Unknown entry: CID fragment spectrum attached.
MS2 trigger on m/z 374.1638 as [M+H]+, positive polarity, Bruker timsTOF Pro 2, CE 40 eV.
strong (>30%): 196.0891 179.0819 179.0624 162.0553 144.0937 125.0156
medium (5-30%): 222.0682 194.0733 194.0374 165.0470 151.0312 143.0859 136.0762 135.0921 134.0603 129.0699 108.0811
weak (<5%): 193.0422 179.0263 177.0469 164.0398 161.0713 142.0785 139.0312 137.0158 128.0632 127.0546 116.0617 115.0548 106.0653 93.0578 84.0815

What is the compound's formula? C20H24ClN3O2
Assigned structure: CCc1c(C(=O)N2CCC(c3ccc(Cl)cc3)CC2)[nH]c(C)c1C(N)=O
